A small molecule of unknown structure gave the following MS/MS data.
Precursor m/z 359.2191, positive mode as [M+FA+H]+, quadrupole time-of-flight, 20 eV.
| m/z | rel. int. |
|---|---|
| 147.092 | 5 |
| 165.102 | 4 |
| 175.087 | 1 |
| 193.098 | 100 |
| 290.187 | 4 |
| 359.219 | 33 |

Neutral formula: C16H28N2O4. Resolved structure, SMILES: O=C(N1CCCC(OCCO)C1)C1(N2CCOCC2)CCC1.
